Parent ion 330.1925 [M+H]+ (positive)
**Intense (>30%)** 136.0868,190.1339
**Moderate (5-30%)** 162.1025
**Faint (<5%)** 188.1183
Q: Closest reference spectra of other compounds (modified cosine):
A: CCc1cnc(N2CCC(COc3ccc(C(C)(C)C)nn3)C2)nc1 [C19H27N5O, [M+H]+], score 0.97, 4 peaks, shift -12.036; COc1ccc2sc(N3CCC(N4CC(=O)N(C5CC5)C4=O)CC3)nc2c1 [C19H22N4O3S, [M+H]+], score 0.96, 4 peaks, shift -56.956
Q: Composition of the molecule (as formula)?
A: C17H23N5O2
Q: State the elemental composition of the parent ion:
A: C17H24N5O2+
Q: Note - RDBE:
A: 9
Q: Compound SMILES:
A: CCc1cnc(N2CCC(N3CC(=O)N(C4CC4)C3=O)CC2)nc1
Q: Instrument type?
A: Orbitrap ID-X
Q: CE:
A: NCE 45%
